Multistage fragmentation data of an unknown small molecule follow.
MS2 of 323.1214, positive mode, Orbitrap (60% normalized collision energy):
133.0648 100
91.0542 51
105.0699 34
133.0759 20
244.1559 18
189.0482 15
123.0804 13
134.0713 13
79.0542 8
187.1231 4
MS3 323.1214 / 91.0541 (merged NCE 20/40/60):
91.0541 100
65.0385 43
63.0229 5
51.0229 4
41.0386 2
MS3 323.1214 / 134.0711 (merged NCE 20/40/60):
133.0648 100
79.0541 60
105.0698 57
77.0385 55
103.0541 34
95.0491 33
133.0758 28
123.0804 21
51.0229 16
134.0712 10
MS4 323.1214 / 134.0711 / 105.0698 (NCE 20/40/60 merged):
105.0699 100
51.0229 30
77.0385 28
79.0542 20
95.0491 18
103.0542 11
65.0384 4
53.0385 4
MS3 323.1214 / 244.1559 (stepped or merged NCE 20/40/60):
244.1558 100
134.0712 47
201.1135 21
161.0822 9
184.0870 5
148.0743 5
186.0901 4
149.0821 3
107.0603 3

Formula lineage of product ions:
C19H19N2OS+, minus C12H12N2OS gives C7H7+
Q: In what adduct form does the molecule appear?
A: [M+H]+
Q: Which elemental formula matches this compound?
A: C19H18N2OS
Q: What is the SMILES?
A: Cc1nc(-c2ccc(NC(=O)c3ccc(C)c(C)c3)cc2)cs1
